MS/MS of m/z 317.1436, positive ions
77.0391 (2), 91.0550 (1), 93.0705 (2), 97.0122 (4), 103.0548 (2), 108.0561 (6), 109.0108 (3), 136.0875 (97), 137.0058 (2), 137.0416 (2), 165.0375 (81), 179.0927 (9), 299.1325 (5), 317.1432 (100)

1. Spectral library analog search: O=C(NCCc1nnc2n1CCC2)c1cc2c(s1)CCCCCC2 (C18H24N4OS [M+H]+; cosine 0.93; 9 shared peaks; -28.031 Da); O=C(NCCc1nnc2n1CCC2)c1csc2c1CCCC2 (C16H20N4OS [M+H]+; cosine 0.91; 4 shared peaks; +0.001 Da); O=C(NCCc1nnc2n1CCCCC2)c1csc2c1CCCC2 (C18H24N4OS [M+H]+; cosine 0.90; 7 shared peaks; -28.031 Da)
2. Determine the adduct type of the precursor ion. [M+H]+
3. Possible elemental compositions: C16H20N4OS (+1.7 ppm), C11H15F3N8 (-2.7 ppm), C11H20F4N4S (+5.8 ppm), C8H16F4N8O (-6.3 ppm), C11H26FN2O3PS (-7.1 ppm); 43 CHNOPSFCl formulas within 10 ppm
4. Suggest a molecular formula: C16H20N4OS
5. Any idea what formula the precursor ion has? C16H21N4OS+
6. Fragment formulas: 179.0927 C8H11N4O+, 165.0375 C9H9OS+, 136.0875 C7H10N3+
7. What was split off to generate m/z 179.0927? C8H10S
8. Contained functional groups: amide; thiophene
9. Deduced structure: O=C(NCCc1nnc2n1CCC2)c1cc2c(s1)CCCC2
10. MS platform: Bruker timsTOF Pro 2
11. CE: 20/40/60 eV combined
12. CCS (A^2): 182.1
